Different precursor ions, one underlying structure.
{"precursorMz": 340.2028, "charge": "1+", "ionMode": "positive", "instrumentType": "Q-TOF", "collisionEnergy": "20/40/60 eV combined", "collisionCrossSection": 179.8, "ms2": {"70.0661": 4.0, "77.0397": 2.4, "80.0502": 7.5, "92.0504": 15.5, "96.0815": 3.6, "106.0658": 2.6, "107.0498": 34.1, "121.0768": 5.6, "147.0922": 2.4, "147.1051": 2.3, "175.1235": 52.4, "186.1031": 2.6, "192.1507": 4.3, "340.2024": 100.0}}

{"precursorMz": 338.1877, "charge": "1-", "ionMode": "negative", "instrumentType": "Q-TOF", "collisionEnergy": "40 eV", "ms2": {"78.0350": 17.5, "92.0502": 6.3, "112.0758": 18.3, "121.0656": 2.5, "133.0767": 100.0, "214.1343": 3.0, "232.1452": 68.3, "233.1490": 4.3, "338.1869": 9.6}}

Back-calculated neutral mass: 339.1955 from 340.2028 as [M+H]+; 339.1950 from 338.1877 as [M-H]-.
FORMULA: C20H25N3O2
FRAGMENTS: from the [M+H]+ precursor, 175.1235 C11H15N2+; 121.0768 C7H9N2+; 107.0498 C7H7O+; 92.0504 C6H6N+; 80.0502 C5H6N+
SMILES: O=C(CCc1ccc(O)cc1)NC1CCN(Cc2ccncc2)CC1
NAME: 3-(4-hydroxyphenyl)-N-{1-[(pyridin-4-yl)methyl]piperidin-4-yl}propanamide
